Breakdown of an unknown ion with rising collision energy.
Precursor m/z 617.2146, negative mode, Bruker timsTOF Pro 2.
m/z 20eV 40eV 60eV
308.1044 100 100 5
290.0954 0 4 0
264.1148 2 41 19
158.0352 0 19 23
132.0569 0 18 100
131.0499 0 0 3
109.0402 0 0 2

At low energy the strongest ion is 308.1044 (C17H14N3O3-), but at high energy 132.0569 (C7H6N3-) outgrows it.
{"adduct": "[2M-H]-", "fragments": "308.1044 C17H14N3O3-; 264.1148 C16H14N3O-; 158.0352 C8H4N3O-; 132.0569 C7H6N3-", "formula": "C17H15N3O3", "smiles": "O=C(CCc1ccccc1C(=O)O)Nc1nc2ccccc2[nH]1"}
